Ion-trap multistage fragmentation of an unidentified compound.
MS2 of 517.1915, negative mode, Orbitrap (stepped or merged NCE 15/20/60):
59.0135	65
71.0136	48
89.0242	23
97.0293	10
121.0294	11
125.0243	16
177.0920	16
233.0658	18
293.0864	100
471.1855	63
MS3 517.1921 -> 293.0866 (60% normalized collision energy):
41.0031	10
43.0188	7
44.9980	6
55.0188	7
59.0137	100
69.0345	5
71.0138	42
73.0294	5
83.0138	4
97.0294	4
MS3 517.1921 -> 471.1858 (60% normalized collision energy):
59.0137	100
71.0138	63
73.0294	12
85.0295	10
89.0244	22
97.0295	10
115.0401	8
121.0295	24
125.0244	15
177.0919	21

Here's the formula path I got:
C23H33O13- -(C12H16O4)-> C11H17O9-
C23H33O13- -(CH2O2)-> C22H31O11-
{"adduct": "[M+HCOO]-", "formula": "C22H32O11", "class": "Carbohydrates and carbohydrate conjugates", "smiles": "CC(C)=CCc1cc(OC2OC(COC3OCC(O)(CO)C3O)C(O)C(O)C2O)ccc1O"}
